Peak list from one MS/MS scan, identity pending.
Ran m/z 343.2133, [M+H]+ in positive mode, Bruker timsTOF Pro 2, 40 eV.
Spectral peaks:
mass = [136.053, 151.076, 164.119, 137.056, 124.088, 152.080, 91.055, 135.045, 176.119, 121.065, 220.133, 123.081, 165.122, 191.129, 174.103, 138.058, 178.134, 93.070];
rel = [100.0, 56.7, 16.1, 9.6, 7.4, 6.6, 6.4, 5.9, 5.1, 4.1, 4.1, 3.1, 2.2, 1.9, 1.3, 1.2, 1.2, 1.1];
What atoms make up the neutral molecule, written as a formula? C19H26N4O2
Any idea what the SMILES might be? COc1cccc(CN2CCCC2c2ccc(N(C)C)nn2)c1OC
